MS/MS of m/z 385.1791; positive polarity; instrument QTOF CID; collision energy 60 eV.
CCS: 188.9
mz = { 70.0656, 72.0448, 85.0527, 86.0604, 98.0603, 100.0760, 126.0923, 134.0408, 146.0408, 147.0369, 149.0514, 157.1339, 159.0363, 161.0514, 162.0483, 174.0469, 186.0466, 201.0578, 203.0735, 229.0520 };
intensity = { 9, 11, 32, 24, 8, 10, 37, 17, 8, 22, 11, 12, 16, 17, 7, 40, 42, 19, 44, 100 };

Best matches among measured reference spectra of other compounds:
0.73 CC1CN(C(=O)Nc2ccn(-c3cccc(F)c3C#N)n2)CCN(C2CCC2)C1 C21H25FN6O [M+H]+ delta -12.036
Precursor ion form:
[M+H]+
Determine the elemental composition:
C19H21FN6O2
Key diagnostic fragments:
100.0760 = methylene-morpholinium
Putative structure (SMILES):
CN(C(=O)Nc1ccn(-c2cccc(F)c2C#N)n1)C1CCN2CCOC1C2
Which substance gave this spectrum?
3-[1-(2-cyano-3-fluorophenyl)-1H-pyrazol-3-yl]-1-methyl-1-{4-oxa-1-azabicyclo[3.3.1]nonan-6-yl}urea
